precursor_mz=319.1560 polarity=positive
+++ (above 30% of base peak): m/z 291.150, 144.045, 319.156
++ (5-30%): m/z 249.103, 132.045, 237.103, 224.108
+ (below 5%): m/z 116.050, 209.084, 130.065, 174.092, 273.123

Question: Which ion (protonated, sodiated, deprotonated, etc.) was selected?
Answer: [M+H]+
Question: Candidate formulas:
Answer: C11H20ClFN8 (+1.2 ppm), C19H18N4O (+2.1 ppm), C18H22O5 (+6.3 ppm); 39 CHNOPSFCl formulas within 10 ppm
Question: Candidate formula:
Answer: C19H18N4O
Question: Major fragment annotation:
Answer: 224.108 C15H14NO+; 144.045 C9H6NO+; 132.045 C8H6NO+
Question: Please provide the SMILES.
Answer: CC1CCc2ccccc2N1C(=O)c1cccc(-n2ccnn2)c1
Question: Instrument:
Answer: Bruker timsTOF Pro 2
Question: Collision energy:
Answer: 20 eV
Question: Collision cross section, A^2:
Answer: 174.6
